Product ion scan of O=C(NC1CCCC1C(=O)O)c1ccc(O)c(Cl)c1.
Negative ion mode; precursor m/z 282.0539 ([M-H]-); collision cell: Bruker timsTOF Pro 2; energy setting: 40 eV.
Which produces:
91.020 117, 126.996 999, 128.072 367, 134.025 856, 170.001 144, 202.086 36
Ion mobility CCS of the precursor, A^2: 166.7
